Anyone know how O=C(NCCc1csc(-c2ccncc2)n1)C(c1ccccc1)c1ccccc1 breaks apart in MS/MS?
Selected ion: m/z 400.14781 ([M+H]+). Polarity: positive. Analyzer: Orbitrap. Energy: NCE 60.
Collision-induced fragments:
206.07460 (3) (C10H12N3S+)
190.05553 (5) (C10H10N2S+)
189.04799 (100) (C10H9N2S+)
177.04800 (9) (C9H9N2S+)
176.04025 (68) (C9H8N2S+)
167.08551 (47) (C13H11+)
166.07771 (3) (C13H10+)
165.06992 (9) (C13H9+)
152.06197 (7)
145.07597 (2)
105.04472 (9)
85.01053 (2)
